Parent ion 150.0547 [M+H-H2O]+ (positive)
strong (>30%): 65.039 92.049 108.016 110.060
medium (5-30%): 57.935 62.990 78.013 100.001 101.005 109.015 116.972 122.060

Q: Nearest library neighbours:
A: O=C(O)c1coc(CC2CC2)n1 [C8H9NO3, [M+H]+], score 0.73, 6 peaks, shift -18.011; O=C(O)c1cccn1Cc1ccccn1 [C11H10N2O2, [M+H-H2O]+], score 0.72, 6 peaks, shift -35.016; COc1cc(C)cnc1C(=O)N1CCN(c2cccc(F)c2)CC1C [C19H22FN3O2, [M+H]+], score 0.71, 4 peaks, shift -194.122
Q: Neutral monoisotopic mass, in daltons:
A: 167.0582
Q: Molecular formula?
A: C8H9NO3
Q: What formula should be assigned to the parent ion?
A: C8H8NO2+
Q: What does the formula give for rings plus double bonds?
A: 5
Q: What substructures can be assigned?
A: carboxylic acid; methoxy; pyridine
Q: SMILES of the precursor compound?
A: COc1cc(C)cnc1C(=O)O
Q: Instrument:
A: Orbitrap ID-X
Q: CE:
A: stepped or merged NCE 20/30/60
